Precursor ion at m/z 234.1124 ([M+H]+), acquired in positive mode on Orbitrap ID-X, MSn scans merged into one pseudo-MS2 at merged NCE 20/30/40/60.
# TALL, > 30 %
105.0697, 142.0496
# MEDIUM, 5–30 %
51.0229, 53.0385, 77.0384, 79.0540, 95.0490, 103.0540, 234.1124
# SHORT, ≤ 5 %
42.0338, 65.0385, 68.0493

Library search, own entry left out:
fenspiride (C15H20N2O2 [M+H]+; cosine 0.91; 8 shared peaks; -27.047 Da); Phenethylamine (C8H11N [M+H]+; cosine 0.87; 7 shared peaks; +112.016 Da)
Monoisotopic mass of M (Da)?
233.1052
MolecularFormula:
C13H15NO3
Fragment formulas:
142.0496 C6H8NO3+; 105.0697 C8H9+; 103.0540 C8H7+; 79.0540 C6H7+; 77.0384 C6H5+; 68.0493 C4H6N+; 53.0385 C4H5+; 51.0229 C4H3+
Molecular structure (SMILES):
c1cc(C)ccc1CN1CC(C(=O)O)CC1=O
